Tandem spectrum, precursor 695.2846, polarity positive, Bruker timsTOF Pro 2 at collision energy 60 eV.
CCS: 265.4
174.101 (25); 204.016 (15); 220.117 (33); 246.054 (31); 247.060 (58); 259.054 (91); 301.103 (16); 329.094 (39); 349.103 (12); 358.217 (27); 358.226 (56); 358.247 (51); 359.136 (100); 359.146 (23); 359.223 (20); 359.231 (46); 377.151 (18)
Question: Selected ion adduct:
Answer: [2M+Na]+
Question: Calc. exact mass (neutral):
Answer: 336.1474
Question: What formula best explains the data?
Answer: C20H20N2O3
Question: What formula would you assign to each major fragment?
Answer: 359.136 C20H20N2NaO3+; 246.054 C16H8NO2+
Question: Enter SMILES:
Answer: CC1(C)CN(C(=O)c2ccc3noc(-c4ccccc4)c3c2)CCO1
